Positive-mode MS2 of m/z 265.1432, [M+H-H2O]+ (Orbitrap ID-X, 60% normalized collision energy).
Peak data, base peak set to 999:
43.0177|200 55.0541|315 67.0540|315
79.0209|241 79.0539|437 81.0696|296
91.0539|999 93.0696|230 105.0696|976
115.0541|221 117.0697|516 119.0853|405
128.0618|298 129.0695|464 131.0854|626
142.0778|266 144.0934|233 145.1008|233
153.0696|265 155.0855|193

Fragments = 131.0854 C10H11+, 129.0695 C10H9+, 117.0697 C9H9+, 105.0696 C8H9+, 91.0539 C7H7+
Formula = C15H22O5
Rdbe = 5
Smiles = C=C1C(=O)OC2C1CCC(C)C(CCC(=O)O)C2(C)O
